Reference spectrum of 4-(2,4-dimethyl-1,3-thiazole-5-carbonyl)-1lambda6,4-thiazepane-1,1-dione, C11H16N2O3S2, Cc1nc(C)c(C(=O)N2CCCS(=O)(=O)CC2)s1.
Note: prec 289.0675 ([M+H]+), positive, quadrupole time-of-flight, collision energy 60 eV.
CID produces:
70.995 100
140.017 54
114.038 41
112.022 35
113.030 30
127.046 30
126.038 26
73.011 13
140.053 13
77.039 10
85.010 10
99.027 10
